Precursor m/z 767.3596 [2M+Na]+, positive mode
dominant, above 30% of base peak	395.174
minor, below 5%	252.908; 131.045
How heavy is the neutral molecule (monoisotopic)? 372.1849. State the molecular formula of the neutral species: C21H25FN2O3. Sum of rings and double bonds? 10. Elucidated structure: COc1c(C)cnc(CNC(=O)C2(c3ccc(F)cc3)CCOCC2)c1C. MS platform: Bruker timsTOF Pro 2. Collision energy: 20 eV. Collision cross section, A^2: 272.4.
